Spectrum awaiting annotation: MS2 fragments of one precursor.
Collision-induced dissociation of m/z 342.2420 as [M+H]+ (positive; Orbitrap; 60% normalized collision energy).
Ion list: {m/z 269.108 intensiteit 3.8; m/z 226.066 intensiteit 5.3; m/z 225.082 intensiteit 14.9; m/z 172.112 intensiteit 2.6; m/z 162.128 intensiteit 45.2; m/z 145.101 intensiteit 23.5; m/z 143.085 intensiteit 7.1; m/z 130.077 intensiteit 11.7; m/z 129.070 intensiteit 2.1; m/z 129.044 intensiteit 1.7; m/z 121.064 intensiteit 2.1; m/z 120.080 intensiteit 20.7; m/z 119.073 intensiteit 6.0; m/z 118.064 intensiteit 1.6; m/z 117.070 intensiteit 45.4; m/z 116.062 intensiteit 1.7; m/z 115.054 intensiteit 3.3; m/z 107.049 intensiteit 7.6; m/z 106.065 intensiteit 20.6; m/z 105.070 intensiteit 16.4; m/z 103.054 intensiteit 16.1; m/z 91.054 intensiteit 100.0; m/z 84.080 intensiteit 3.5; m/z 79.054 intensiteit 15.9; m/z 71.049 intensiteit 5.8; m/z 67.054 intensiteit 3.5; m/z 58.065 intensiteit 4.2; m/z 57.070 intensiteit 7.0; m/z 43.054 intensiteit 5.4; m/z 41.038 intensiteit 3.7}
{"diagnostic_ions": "91.054 = benzyl/tropylium", "formula": "C22H31NO2", "groups": "alcohol, secondary amine, benzene ring", "smiles": "CCCC(NC(CCC)C(O)c1ccccc1)C(O)c1ccccc1"}
